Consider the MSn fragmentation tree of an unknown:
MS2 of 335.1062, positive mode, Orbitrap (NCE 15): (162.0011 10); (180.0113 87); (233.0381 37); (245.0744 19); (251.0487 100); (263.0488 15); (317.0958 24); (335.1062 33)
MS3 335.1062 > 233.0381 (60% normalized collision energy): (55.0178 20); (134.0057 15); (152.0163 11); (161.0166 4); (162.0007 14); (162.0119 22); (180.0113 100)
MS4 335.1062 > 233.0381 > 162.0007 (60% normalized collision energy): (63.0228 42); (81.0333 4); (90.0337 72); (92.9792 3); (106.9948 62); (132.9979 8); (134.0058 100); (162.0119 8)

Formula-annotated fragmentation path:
C16H19N2O4S+ -(C5H10O2)-> C11H9N2O2S+ -(C3H5NO)-> C8H4NOS+
Ion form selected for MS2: [M+H]+
Best-fit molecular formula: C16H18N2O4S
Can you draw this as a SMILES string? O=C(O)CCN(C(=O)c1cccc2scnc12)C1CCOCC1
